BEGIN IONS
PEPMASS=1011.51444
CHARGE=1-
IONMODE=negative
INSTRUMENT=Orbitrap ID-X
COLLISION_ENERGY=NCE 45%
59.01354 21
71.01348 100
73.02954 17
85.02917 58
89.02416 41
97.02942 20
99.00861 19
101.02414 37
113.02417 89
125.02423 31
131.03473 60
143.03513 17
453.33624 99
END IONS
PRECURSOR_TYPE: [M-H]-
Monoisotopic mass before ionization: 1012.5243
Formula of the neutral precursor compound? C51H80O20
Structure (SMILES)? C=C1CCC2(C(=O)O)CCC3(C)C(=CCC4C5(C)CCC(OC6OC(COC7OCC(O)C(OC8OCC(O)C(O)C8O)C7O)C(OC7OCC(O)C(O)C7O)C(O)C6O)C(C)(C)C5CCC43C)C2C1C
